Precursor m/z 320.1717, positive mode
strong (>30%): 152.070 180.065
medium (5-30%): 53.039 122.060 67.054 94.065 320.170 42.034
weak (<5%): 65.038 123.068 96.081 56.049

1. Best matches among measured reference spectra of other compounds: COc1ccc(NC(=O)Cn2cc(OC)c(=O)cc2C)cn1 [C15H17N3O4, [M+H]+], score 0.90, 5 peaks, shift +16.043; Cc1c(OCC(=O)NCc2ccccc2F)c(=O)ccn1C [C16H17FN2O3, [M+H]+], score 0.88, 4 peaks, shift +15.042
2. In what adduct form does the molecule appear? [M+H]+
3. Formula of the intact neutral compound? C15H21N5O3
4. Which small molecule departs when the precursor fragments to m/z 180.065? C6H12N4
5. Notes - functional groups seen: amide, methoxy, pyridine
6. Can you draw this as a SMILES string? COc1cn(CC(=O)Nc2n[nH]c(CC(C)C)n2)c(C)cc1=O
7. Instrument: Orbitrap ID-X, MSn scans merged into one pseudo-MS2
8. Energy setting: stepped or merged NCE 15/20/40/60
